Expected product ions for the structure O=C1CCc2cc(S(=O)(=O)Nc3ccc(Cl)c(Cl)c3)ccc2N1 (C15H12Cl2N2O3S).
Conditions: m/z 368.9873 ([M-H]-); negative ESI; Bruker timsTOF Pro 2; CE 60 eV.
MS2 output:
{123.9959, 56} = C6H3ClN-
{134.0236, 28}
{146.0603, 205} = C9H8NO-
{158.9644, 407}
{159.9728, 1000} = C6H4Cl2N-
{161.0472, 37}
{162.0561, 55}
{233.0716, 55}
Ion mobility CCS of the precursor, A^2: 182.0
